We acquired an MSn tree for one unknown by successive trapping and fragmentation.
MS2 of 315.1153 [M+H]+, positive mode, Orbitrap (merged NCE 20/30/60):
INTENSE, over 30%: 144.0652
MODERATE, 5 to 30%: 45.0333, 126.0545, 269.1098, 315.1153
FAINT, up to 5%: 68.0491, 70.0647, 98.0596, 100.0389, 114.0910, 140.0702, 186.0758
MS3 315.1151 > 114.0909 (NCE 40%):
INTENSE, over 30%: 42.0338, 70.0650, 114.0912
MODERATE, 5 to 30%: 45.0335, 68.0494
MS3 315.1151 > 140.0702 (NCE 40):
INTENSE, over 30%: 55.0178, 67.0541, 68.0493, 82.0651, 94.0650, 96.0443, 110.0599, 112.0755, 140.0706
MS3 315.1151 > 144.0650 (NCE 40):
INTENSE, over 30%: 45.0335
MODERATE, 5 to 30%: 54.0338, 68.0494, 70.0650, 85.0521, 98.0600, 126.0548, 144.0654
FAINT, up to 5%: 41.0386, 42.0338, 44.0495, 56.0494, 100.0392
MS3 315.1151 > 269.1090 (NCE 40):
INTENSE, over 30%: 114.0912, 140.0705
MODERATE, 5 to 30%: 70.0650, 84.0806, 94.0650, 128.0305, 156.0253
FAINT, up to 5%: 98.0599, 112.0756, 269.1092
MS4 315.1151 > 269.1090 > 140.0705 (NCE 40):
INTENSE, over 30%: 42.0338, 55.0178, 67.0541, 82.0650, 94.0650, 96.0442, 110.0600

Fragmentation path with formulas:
C14H17F2N2O4+ -(C8H5F2NO3)-> C6H12NO+
C14H17F2N2O4+ -(C7H7F2NO2)-> C7H10NO2+
C14H17F2N2O4+ -(C8H7F2NO)-> C6H10NO3+
C14H17F2N2O4+ -(CH2O2)-> C13H15F2N2O2+ -(C6H5F2N)-> C7H10NO2+
Q: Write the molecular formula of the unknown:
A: C14H16F2N2O4
Q: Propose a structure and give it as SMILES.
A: O=C(CC(C(=O)O)N1CCOCC1)Nc1ccc(F)cc1F
